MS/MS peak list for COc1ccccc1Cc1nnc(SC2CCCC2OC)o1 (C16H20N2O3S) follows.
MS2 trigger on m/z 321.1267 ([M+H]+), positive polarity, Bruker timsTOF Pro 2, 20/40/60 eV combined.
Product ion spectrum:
65.0392 <4> (C5H5+)
67.0546 <29> (C5H7+)
91.0545 <6> (C7H7+)
99.0808 <100> (C6H11O+)
121.0654 <8> (C8H9O+)
223.0541 <7> (C10H11N2O2S+)
289.1009 <3> (C15H17N2O2S+)
321.1271 <14> (C16H21N2O3S+)
CCS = 174.9
